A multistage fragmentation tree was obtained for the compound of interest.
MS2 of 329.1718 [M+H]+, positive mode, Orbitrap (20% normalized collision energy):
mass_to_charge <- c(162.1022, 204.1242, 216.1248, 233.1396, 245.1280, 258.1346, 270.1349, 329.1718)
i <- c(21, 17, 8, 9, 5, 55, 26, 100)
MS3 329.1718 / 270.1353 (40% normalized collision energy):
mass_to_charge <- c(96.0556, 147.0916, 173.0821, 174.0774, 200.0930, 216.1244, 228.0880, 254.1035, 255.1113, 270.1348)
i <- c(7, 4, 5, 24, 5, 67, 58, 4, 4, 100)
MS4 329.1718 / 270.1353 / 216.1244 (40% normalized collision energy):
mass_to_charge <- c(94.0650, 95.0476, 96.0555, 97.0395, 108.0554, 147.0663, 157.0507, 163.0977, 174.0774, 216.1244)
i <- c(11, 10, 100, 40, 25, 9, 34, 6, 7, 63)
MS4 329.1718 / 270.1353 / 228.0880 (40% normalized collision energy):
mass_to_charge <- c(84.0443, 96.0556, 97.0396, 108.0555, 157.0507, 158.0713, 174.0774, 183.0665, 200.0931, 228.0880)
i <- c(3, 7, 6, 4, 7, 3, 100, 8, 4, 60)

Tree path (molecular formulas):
C16H21N6O2+, minus C2H5NO gives C14H16N5O+, minus C3H2O gives C11H14N5+
C16H21N6O2+, minus C2H5NO gives C14H16N5O+, minus C3H6 gives C11H10N5O+
Question: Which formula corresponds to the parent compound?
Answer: C16H20N6O2
Question: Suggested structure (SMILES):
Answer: c1cnc(-n2nc(C(C)C)cc2NC(=O)C2CN(C(C)=O)C2)nc1
